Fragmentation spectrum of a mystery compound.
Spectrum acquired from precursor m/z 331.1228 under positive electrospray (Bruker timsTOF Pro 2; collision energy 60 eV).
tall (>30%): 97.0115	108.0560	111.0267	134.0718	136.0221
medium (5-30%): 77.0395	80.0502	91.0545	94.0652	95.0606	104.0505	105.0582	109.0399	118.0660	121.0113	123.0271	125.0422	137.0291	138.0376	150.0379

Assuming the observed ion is [M+H]+, M is 331.1228 - 1.0073 = 330.1155 Da.
For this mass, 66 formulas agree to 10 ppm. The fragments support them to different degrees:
C9H18N10S2 -0.6 ppm, 100%
C16H18N4O2S +1.4 ppm, 100%
C13H19FN4O3S -2.0 ppm, 100%
C11H19ClN8S +4.0 ppm, 100%
Coverage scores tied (C16H18N4O2S, C9H18N10S2); formula set to C16H18N4O2S (+1.4 ppm, RDBE 10).
Taking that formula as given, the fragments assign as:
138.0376 C7H8NS+, loss of C9H11N3O2
136.0221 C7H6NS+, loss of C9H13N3O2
134.0718 C7H8N3+, loss of C9H11NO2S
111.0267 C6H7S+, loss of C10H12N4O2
109.0399 C5H5N2O+, loss of C11H14N2OS
108.0560 C5H6N3+, loss of C11H13NO2S
97.0115 C5H5S+, loss of C11H14N4O2
Answer: C16H18N4O2S, s1ccc(C2CN(Cc3cc(-c4cnn(C)c4)no3)CCO2)c1
